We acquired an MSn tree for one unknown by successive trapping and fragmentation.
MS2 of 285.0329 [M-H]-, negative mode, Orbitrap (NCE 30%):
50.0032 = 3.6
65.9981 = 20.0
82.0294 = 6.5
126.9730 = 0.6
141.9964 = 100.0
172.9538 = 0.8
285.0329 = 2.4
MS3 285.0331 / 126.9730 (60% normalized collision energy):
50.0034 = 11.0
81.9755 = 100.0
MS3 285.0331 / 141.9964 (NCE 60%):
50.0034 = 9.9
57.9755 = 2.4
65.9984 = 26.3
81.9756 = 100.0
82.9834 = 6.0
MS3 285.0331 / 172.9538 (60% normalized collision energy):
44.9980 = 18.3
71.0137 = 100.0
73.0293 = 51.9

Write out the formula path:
C14H9N2O3S-, minus C10H8NO gives C4HNO2S-
C14H9N2O3S-, minus C9H5NO gives C5H4NO2S-
Predicted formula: C14H10N2O3S. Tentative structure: COC(=O)c1csc(C(=O)c2c[nH]c3ccccc23)n1.
